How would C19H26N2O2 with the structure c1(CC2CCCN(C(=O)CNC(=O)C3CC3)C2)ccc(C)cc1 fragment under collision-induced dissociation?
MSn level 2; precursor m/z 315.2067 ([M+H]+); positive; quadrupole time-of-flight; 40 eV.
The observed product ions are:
69.034: 16 C4H5O+; 98.061: 10 C5H8NO+; 105.070: 52 C8H9+; 119.086: 6 C9H11+; 126.056: 2 C6H8NO2+;
131.086: 27 C10H11+; 145.101: 4 C11H13+; 173.133: 3 C13H17+; 188.144: 2 C13H18N+; 190.160: 100 C13H20N+;
247.181: 3 C15H23N2O+
Collision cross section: 174.9
